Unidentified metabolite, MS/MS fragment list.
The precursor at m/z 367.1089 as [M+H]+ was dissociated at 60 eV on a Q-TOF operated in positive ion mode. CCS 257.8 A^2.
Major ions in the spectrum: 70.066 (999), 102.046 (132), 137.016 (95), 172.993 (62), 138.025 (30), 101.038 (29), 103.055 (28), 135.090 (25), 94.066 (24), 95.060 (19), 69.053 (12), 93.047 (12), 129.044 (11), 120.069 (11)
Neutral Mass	366.1014
Precursor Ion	C17H21Cl2N4O+
Fragments	172.993 C8H7Cl2+, 137.016 C8H6Cl+, 102.046 C8H6+, 70.066 C4H8N+
Diagnostic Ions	70.066 = pyrrolinium (proline/pyrrolidine immonium)
Formula	C17H20Cl2N4O
Rdbe	9
Groups	urea, benzene ring, pyrrolidine, pyrazole, aryl chloride
Smiles	CC(NC(=O)N1CCCC1c1cnn(C)c1)c1ccc(Cl)cc1Cl
